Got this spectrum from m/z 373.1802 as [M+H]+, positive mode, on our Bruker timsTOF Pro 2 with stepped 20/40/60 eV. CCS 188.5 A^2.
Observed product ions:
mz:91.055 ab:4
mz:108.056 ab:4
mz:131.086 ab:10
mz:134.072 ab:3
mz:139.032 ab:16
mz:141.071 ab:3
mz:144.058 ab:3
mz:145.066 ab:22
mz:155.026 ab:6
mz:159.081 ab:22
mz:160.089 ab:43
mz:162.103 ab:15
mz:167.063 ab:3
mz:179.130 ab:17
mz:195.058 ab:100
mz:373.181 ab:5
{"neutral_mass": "372.1717", "formula": "C20H25ClN4O", "rdbe": "10", "smiles": "Cc1cc(Cl)c2c(c1)C(NC1CCN(c3ncccn3)CC1)CCCO2"}
